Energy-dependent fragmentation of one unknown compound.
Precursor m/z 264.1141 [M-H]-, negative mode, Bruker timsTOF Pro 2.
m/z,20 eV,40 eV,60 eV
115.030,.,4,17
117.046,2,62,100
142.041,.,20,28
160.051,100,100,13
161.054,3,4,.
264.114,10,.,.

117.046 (C7H5N2-) becomes the base peak at high energy, while 160.051 (C8H6N3O-) holds that role at low energy.
FORMULA: C16H15N3O
NAME: 2-[(2-phenylethyl)amino]-3,4-dihydroquinazolin-4-one
SMILES: O=c1[nH]c(NCCc2ccccc2)nc2ccccc12
